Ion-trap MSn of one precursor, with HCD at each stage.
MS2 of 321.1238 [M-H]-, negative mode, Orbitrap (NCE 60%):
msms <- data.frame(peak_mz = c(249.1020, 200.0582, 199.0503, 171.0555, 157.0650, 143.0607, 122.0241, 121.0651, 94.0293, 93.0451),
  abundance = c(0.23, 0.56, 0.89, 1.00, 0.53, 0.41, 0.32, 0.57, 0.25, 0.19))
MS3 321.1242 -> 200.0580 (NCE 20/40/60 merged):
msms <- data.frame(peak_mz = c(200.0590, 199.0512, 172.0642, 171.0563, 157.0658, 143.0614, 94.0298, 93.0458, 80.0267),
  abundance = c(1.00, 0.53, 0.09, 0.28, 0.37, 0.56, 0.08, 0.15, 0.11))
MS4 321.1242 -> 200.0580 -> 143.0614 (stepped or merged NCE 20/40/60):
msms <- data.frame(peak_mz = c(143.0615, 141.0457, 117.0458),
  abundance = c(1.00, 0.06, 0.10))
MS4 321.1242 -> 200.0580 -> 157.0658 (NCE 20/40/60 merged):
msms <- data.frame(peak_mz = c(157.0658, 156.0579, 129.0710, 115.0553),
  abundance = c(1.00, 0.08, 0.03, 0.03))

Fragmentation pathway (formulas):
C19H17N2O3- -(C8H9O)-> C11H8N2O2- -(C2HO2)-> C9H7N2-
1. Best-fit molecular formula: C19H18N2O3
2. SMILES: Cc1ccc(C)c(OCc2ccc(C(=O)Nc3ccncc3)o2)c1
